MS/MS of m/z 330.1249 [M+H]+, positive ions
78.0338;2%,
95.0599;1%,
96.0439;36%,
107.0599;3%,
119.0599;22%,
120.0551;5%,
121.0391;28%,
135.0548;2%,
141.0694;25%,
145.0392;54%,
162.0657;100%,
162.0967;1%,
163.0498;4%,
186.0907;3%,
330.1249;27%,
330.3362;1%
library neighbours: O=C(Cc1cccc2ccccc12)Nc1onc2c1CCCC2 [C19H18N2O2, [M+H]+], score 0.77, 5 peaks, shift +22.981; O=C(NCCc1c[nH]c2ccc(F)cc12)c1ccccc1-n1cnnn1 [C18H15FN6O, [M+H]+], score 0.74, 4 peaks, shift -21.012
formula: C20H15N3O2
fragments: 162.0657 C8H8N3O+, 145.0392 C8H5N2O+, 141.0694 C11H9+
name: 2-(NAPHTHALEN-1-YL)-N-[3-(PYRIDIN-2-YL)-1,2-OXAZOL-5-YL]ACETAMIDE
smiles: c1ccc(-c2cc(NC(=O)Cc3cccc4ccccc34)on2)nc1
instrument: Orbitrap ID-X
collision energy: NCE 30
